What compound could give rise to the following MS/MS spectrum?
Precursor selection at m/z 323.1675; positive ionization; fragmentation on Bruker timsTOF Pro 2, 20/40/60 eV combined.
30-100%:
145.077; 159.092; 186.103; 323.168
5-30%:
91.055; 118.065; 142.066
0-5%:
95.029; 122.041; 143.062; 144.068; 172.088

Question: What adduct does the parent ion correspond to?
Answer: [M+H]+
Question: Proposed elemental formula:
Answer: C19H19FN4
Question: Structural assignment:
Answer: Cc1ccc2ncnc(N3CCN(c4ccc(F)cc4)CC3)c2c1
